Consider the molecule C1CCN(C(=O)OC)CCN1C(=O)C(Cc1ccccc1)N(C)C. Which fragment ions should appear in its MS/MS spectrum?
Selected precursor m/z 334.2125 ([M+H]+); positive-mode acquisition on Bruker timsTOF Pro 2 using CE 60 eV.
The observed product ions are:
m/z RelativeIntensity label
148.112 100 C10H14N+
146.097 5 C10H12N+
144.081 3 C10H10N+
133.089 99 C9H11N+
132.081 21 C9H10N+
118.065 4 C8H8N+
105.070 25 C8H9+
104.062 7 C8H8+
103.055 4 C8H7+
91.054 18 C7H7+
79.054 4 C6H7+
77.039 3 C6H5+
CCS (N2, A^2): 171.3
